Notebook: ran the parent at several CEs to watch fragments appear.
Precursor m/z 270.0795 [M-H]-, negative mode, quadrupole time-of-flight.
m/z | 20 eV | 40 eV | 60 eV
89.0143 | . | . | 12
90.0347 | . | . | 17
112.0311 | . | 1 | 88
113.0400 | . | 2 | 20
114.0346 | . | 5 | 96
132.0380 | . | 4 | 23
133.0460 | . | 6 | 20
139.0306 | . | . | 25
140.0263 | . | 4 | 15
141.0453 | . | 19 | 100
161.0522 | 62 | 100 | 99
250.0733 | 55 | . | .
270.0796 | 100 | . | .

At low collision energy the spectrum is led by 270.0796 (C13H9FN5O-); at high energy, 141.0453 (C9H5N2-) takes over.
{"fragments": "250.0733 C13H8N5O-; 161.0522 C9H6FN2-; 141.0453 C9H5N2-; 139.0306 C9H3N2-", "formula": "C13H10FN5O", "smiles": "O=C(Nc1cn[nH]c1)c1c[nH]nc1-c1ccccc1F"}
